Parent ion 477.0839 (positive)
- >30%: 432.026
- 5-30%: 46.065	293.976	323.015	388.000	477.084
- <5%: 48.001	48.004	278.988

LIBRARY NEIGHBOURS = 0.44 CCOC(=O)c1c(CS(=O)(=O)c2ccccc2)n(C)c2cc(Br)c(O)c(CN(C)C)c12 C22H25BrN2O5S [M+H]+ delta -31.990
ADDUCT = [M+H]+
FORMULA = C22H25BrN2O3S
PRECURSOR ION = C22H26BrN2O3S+
CLASS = Indoles and derivatives / Indolecarboxylic acids and derivatives
SMILES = CCOC(=O)c1c(CSc2ccccc2)n(C)c2cc(Br)c(O)c(CN(C)C)c12
NAME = Arbidol
INSTRUMENT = Orbitrap ID-X
COLLISION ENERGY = NCE 20
